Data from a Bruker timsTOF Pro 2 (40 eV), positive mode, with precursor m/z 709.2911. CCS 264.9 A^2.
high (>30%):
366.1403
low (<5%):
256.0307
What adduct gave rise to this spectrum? [2M+Na]+. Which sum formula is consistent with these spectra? C16H20F3N3O2. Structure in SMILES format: CC(C)C1N(C(=O)c2ccc(OCC(F)(F)F)nn2)CC12CCC2.
